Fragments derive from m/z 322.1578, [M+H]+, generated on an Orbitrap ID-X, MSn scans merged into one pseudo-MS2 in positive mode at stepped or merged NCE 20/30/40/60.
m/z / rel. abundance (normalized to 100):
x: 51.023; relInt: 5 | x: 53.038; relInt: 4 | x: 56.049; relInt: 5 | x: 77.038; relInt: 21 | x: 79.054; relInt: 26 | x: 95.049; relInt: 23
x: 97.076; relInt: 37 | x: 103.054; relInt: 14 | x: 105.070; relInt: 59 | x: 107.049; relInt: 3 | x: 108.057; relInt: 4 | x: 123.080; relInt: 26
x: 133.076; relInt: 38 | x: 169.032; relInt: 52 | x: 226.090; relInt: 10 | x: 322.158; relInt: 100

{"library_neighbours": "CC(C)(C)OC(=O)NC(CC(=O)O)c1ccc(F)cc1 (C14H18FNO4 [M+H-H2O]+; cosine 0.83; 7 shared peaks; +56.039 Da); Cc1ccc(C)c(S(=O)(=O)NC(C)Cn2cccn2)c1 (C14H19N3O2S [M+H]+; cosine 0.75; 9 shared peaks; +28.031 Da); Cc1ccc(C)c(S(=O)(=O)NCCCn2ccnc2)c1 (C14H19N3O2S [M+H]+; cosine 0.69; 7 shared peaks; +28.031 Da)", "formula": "C16H23N3O2S", "fragments": "169.032 C8H9O2S+, 133.076 C8H9N2+, 105.070 C8H9+, 97.076 C5H9N2+, 77.038 C6H5+", "diagnostic_ions": "77.038 = phenyl", "rdbe": "7", "name": "N-[2-(3,5-Dimethyl-pyrazol-1-yl)-propyl]-3,4-dimethyl-benzenesulfonamide", "smiles": "C(NS(=O)(=O)c1ccc(C)c(C)c1)C(C)n1nc(C)cc1C"}
